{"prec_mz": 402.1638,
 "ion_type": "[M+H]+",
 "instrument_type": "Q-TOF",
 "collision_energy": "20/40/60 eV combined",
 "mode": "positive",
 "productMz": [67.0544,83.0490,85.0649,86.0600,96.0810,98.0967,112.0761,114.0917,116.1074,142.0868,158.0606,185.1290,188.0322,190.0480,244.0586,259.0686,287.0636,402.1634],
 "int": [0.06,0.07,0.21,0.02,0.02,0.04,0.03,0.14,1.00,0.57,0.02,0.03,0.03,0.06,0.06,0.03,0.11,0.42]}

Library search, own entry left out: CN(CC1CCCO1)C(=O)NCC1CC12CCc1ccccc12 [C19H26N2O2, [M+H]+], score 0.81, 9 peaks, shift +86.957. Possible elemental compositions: C18H22F3N3O4 (+0.7 ppm), C22H25FNO3P (+2.3 ppm), C14H29Cl2N5O4 (-7.8 ppm); 114 CHNOPSFCl formulas within 10 ppm. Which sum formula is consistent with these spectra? C18H22F3N3O4. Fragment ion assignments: 142.0868 C7H12NO2+; 116.1074 C6H14NO+; 85.0649 C5H9O+. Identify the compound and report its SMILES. CN(C(=O)NC1CCN(c2cccc(OC(F)(F)F)c2)C1=O)C1CCCOC1.
